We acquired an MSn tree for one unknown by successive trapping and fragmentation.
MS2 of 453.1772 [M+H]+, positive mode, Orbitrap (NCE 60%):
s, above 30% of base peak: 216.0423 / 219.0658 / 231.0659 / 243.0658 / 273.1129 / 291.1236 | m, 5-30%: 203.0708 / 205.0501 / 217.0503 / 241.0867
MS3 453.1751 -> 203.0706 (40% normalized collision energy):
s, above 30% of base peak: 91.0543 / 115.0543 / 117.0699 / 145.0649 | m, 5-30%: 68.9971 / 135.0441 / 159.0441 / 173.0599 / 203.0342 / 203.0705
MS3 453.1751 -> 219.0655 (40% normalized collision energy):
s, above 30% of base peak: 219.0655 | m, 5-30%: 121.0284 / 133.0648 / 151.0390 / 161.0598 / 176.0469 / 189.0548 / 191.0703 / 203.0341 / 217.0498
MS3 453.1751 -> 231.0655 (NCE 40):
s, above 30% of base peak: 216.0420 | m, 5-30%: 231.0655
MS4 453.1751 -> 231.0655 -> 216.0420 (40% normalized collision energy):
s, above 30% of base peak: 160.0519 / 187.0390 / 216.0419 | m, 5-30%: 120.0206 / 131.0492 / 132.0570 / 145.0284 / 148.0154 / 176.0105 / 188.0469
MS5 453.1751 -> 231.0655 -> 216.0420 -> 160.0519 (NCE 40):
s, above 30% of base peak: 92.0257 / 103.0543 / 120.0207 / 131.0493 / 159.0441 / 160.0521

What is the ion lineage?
C22H29O10+ -(C10H18O7)-> C12H11O3+
C22H29O10+ -(C10H18O6)-> C12H11O4+
C22H29O10+ -(C9H18O6)-> C13H11O4+ -(CH3)-> C12H8O4+ -(C2O2)-> C10H8O2+
- Formula: C22H28O10
- Chemotaxonomic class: Benzopyrans / 1-benzopyrans
- Please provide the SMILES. COc1c2c(cc3oc(C)cc(=O)c13)OC(C(C)(C)OC1OC(CO)C(O)C(O)C1O)C2
- What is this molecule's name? 5-O-Methylvisammioside
